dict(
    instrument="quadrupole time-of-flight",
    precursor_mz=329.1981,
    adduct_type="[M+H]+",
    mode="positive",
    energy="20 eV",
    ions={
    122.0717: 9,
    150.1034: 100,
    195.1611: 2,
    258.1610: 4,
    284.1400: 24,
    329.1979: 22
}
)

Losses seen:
C2H7N (dimethylamine or ethylamine) to 284.1400
Which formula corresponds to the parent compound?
C18H24N4O2
Output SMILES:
CCNC(=O)c1cccc(C)c1OCc1nnc(C2CCC2)n1C
